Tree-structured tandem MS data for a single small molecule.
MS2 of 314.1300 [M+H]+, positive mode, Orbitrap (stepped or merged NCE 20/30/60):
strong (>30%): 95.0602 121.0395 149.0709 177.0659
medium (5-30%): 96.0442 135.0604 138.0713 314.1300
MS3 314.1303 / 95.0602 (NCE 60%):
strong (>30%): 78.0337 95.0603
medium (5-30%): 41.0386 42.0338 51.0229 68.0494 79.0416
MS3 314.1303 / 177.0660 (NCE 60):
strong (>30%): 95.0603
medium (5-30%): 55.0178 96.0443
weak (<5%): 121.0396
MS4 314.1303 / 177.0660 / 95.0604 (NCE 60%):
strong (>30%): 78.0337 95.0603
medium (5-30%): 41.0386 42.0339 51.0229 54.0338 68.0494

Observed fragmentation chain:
C17H17FN3O2+, minus C12H10FNO2 gives C5H7N2+
C17H17FN3O2+, minus C8H8FN gives C9H9N2O2+, minus C4H2O2 gives C5H7N2+
1. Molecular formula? C17H16FN3O2
2. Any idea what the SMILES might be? CN1C(=O)CC(C(=O)Nc2ccncc2)C1c1ccc(F)cc1
